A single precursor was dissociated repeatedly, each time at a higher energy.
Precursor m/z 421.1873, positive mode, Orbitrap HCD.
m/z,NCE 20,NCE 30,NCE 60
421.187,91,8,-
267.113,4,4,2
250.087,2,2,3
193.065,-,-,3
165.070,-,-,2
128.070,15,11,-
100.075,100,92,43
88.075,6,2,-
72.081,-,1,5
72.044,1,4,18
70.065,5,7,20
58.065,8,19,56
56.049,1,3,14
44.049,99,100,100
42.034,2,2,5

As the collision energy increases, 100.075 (C5H10NO+) gives way to 44.049 (C2H6N+) as the dominant ion.
Q: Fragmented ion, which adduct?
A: [M+H]+
Q: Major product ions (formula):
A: 128.070 C6H10NO2+; 100.075 C5H10NO+; 72.044 C3H6NO+; 70.065 C4H8N+; 58.065 C3H8N+; 56.049 C3H6N+; 44.049 C2H6N+
Q: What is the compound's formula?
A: C23H24N4O4
Q: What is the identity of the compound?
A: brensocatib
Q: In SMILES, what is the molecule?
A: C(=O)(NC(C#N)Cc1ccc(-c2ccc3oc(=O)n(C)c3c2)cc1)C1CNCCCO1
